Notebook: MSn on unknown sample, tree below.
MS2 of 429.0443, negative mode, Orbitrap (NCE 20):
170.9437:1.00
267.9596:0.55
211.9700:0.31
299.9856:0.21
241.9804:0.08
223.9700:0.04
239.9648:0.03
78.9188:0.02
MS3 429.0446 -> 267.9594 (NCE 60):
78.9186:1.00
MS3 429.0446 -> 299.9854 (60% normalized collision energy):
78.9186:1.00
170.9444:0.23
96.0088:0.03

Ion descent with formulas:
C20H18BrN2O4- -(C10H11NO)-> C10H7BrNO3-
C20H18BrN2O4- -(C9H7N)-> C11H11BrNO4-
1. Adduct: [M-H]-
2. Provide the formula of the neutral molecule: C20H19BrN2O4
3. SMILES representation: COC(=O)C(Cc1c[nH]c2ccccc12)NC(=O)COc1ccc(Br)cc1
